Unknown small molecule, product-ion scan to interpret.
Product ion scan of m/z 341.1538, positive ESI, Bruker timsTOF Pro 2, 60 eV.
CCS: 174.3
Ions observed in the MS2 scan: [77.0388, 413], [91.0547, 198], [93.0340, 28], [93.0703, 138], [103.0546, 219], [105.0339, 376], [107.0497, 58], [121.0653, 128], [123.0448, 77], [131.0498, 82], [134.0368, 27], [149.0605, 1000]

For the [M+H]+ case the neutral comes to 341.1538 - 1.0073 = 340.1465 Da.
59 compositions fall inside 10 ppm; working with C16H24N2O4S (+2.5 ppm; RDBE 6).
My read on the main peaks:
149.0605 C9H9O2+, loss of C7H16N2O2S
121.0653 C8H9O+, loss of C8H16N2O3S
105.0339 C7H5O+, loss of C9H20N2O3S
103.0546 C8H7+, loss of C8H18N2O4S
93.0703 C7H9+, loss of C9H16N2O4S
91.0547 C7H7+, loss of C9H18N2O4S; benzyl/tropylium
77.0388 C6H5+, loss of C10H20N2O4S; phenyl
Compound: O=S(C)(=O)N1CCC(NCc2cccc3c2OCCO3)C(C)C1; Formula: C16H24N2O4S
